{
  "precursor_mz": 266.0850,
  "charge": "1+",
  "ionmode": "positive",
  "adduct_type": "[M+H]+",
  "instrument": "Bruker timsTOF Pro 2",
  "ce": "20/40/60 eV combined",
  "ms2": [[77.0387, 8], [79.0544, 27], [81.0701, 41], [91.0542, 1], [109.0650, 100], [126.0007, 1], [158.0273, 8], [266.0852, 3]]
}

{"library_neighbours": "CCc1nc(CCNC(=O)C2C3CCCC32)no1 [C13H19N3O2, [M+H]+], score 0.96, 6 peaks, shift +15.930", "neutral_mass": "265.0773", "formula": "C13H15NO3S", "fragments": "109.0650 C7H9O+, 81.0701 C6H9+, 79.0544 C6H7+", "groups": "ester; amide; methoxy; thiophene", "name": "methyl 5-{bicyclo[3.1.0]hexane-6-amido}thiophene-3-carboxylate", "smiles": "COC(=O)c1csc(NC(=O)C2C3CCCC32)c1"}
